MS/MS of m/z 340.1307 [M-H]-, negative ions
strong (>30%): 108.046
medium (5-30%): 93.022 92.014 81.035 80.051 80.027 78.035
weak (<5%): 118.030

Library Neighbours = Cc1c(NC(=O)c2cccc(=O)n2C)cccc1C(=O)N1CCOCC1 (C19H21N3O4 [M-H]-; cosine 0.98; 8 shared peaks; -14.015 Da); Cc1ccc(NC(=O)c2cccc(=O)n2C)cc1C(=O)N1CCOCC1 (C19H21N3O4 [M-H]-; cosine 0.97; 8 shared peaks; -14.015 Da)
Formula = C18H19N3O4
Smiles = Cn1c(C(=O)Nc2ccc(C(=O)N3CCOCC3)cc2)cccc1=O
Name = 1-methyl-N-[4-(morpholine-4-carbonyl)phenyl]-6-oxo-1,6-dihydropyridine-2-carboxamide
Instrument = Bruker timsTOF Pro 2
Collision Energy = 60 eV
Ccs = 190.4
